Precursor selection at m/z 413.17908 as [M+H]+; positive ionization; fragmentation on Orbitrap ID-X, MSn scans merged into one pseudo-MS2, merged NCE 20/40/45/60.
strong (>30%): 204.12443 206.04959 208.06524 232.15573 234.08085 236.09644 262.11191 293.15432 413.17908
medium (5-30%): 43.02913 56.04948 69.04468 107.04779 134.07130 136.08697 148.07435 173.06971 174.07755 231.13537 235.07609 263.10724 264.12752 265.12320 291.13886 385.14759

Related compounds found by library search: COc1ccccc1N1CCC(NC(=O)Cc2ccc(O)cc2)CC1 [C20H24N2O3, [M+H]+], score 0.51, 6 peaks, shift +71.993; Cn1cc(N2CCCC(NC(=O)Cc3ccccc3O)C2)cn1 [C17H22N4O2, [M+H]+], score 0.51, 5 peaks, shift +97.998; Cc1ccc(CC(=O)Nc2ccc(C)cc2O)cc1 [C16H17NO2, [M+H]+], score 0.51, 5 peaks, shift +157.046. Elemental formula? C17H28N6O2S2. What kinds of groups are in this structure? sulfonamide, thioether, pyrazole. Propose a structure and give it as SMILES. CCCCS(=O)(=O)N1CCc2c(c(-c3nnc(SCC)n3CC)nn2C)C1.
